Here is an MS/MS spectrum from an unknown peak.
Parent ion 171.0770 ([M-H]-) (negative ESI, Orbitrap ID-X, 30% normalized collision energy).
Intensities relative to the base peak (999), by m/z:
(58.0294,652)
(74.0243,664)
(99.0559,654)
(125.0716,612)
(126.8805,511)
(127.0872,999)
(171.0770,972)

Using [M-H]-, the arithmetic 171.0770 + 1.0073 gives 172.0843 Da for M.
One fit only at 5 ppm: C7H12N2O3 (error -3.0 ppm, ring plus double bond equivalents 3).
Key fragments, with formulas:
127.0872 C6H11N2O-, loss of carbon dioxide (CO2)
125.0716 C6H9N2O-, loss of formic acid (or H2O + CO) (CH2O2)
99.0559 C4H7N2O-, loss of C3H4O2
74.0243 C2H4NO2-, loss of C5H7NO; glycinate
58.0294 C2H4NO-, loss of C5H7NO2
Portions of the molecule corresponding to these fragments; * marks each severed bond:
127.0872 *CNC(=O)C1CCCN1
125.0716 *CNC(=O)C1CCCN1
74.0243 *NCC(=O)O
Natural-product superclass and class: Amino acids and Peptides > Small peptides > Dipeptides
Our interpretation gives H-pro-gly-oh (C7H12N2O3): O=C(O)CNC(=O)C1CCCN1
